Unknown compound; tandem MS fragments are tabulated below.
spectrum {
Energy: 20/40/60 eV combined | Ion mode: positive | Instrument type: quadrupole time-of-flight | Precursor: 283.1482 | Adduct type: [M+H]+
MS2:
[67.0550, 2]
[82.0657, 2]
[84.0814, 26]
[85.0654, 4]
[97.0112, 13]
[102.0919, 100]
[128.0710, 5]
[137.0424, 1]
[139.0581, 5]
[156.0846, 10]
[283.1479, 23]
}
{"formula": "C14H22N2O2S", "groups": "alcohol; urea; pyrrolidine; thiophene", "smiles": "CC(CNC(=O)N1CCCC1CO)Cc1cccs1"}
